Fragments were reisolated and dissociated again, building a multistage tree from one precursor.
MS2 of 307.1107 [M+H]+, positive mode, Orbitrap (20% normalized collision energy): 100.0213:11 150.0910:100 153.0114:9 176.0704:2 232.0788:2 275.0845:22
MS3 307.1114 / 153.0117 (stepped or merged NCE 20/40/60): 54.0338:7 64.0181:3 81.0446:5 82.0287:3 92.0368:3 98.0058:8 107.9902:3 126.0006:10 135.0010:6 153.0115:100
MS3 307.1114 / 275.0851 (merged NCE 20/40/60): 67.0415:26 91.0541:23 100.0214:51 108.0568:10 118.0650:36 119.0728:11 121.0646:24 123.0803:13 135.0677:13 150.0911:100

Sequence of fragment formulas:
C15H19N2O3S+, minus C9H14O2 gives C6H5N2OS+
C15H19N2O3S+, minus CH4O gives C14H15N2O2S+
Question: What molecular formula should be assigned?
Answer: C15H18N2O3S
Question: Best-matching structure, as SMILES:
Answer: COc1cccc(C(CNC(=O)Nc2cccs2)OC)c1
